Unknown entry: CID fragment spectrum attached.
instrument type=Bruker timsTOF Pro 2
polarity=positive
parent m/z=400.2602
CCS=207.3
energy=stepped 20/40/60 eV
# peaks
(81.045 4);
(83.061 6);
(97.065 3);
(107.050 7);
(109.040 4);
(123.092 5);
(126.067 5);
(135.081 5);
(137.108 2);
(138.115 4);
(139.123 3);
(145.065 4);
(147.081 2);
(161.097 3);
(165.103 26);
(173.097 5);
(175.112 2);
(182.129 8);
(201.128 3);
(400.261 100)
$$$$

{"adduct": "[M+H]+", "neutral_mass": "399.2522", "formula": "C23H33N3O3", "rdbe": "9", "groups": "amide, benzene ring, pyrazole", "smiles": "CCOc1ccc(C2(CNC(=O)c3cc(C(C)(C)C)nn3C)CCOCC2)cc1"}
